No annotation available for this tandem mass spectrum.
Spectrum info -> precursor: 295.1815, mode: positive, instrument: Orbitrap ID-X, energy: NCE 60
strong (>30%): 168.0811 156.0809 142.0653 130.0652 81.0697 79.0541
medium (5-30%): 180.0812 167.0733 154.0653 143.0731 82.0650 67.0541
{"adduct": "[M+H]+", "formula": "C19H22N2O", "smiles": "C=CC1CN2CCC1CC2C(O)c1ccnc2ccccc12", "name": "cinchonine", "reported_from": "Cinchona calisaya, Cinchona pubescens, Ciliosemina pedunculata and others"}
